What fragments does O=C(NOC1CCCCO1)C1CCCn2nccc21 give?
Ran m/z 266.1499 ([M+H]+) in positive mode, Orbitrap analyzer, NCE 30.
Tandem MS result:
>30%: 121.0759 [C7H9N2+], 164.0817 [C8H10N3O+], 182.0923 [C8H12N3O2+]
5-30%: 41.0386 [C3H5+], 69.0333 [C4H5O+], 85.0646 [C5H9O+], 94.0650 [C6H8N+], 96.0442 [C5H6NO+]
<5%: 81.0445 [C4H5N2+], 122.0347 [C5H4N3O+], 122.0837 [C7H10N2+], 266.1499 [C13H20N3O3+]
